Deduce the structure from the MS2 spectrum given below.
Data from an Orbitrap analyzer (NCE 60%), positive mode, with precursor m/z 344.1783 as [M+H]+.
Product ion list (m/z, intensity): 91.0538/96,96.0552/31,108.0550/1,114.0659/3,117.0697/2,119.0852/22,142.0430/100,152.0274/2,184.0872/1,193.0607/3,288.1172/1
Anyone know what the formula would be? C19H25N3OS
Q: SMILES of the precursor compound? CCC(C(=O)Nc1c2c(nn1C(C)(C)C)CSC2)c1ccccc1
